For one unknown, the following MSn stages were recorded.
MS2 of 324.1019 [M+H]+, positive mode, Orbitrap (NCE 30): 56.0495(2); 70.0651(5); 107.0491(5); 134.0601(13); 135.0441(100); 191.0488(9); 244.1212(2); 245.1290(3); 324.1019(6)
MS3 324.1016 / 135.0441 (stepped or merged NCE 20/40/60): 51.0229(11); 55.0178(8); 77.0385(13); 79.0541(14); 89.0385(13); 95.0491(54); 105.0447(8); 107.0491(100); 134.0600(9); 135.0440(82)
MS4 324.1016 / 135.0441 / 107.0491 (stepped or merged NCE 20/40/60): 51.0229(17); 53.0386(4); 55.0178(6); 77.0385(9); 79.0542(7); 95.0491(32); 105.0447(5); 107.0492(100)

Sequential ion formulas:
C14H18N3O4S+, minus C6H11N3O2S gives C8H7O2+, minus CO gives C7H7O+
FORMULA	C14H17N3O4S
SMILES	CCn1cc(S(=O)(=O)NCc2ccc(C(=O)O)cc2)nc1C
NAME	4-[(1-ethyl-2-methyl-1H-imidazole-4-sulfonamido)methyl]benzoic acid
